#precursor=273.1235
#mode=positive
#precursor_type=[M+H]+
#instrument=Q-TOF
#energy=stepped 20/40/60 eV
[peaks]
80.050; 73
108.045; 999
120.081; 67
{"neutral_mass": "272.1161", "formula": "C15H16N2O3", "diagnostic_ions": "120.081 = phenylalanine immonium", "rdbe": "9", "smiles": "Cn1cccc1C(=O)NC(Cc1ccccc1)C(=O)O"}
